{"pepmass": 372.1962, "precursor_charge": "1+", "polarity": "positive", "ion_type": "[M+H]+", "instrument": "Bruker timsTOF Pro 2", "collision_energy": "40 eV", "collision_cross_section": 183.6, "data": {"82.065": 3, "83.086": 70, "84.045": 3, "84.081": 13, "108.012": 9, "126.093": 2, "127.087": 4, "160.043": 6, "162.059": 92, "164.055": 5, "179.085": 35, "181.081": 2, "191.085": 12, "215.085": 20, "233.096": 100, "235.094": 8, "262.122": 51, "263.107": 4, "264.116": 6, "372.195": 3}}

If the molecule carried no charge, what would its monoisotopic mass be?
371.1879
Possible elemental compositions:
C14H28ClF2N5O2 (-2.8 ppm), C17H29N3O4S (+2.8 ppm), C13H29N3O9 (-3.9 ppm), C15H32ClFN3O2P (-4.2 ppm); 57 CHNOPSFCl formulas within 10 ppm
Write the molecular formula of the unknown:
C17H29N3O4S
SMILES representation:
CS(=O)(=O)N1CCC(CNC(=O)C2CN(C(=O)C3CCCCC3)C2)C1
